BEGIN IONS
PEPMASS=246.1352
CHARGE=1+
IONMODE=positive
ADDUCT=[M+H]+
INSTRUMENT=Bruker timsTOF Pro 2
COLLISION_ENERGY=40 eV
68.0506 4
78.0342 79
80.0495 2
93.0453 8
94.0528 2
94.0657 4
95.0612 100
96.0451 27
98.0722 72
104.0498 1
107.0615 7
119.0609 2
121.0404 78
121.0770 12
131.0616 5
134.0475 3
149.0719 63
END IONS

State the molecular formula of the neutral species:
C12H15N5O
Which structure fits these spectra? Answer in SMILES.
Cc1nc(C)n(CCC(=O)Nc2cccnc2)n1
